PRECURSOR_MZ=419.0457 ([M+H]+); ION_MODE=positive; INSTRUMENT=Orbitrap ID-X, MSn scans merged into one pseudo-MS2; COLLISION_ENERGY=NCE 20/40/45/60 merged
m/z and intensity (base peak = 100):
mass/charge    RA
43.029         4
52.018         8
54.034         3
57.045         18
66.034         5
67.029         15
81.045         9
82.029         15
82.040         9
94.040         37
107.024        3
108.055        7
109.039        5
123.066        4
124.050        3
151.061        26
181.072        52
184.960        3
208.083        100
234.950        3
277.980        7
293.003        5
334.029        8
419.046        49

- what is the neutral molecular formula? C16H15BrN6O3
- Please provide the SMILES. COc1ccc(Br)cc1-c1nnc2n(C)c3c(=O)n(C)c(=O)n(C)c3n12
